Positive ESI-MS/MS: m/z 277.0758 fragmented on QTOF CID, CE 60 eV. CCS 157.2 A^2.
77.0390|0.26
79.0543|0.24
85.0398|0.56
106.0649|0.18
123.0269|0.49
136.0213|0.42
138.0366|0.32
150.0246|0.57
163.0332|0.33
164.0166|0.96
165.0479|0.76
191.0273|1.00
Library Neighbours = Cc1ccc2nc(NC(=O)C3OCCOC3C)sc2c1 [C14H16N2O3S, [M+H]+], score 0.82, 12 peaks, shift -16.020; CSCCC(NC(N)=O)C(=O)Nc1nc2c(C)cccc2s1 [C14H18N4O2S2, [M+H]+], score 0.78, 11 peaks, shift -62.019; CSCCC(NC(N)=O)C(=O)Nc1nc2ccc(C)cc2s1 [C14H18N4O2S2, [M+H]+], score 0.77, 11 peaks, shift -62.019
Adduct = [M+H]+
Candidate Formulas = C12H12N4O2S (+1.5 ppm), C9H10F2N4O4 (+5.5 ppm), C11H14ClF5 (-6.9 ppm), C7H18FN2O4PS (-8.6 ppm); 42 CHNOPSFCl formulas within 10 ppm
Formula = C12H12N4O2S
Diagnostic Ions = 77.0390 = phenyl
Groups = amide, urea, benzene ring, thiazole
Smiles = O=C(Nc1nc2ccc(C)cc2s1)C1CNC(=O)N1
